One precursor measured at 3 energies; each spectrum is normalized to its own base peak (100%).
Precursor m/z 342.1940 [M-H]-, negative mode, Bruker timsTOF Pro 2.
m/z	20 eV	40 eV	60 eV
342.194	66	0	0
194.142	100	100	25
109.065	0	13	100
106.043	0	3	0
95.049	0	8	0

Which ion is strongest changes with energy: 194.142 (C9H16N5-) at the low end, 109.065 (C7H9O-) at the high end.
fragments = 194.142 C9H16N5-, 109.065 C7H9O-
formula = C18H25N5O2
smiles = CCc1nc(CN2CCN(C(=O)Cc3ccc(OC)cc3)CC2)n[nH]1
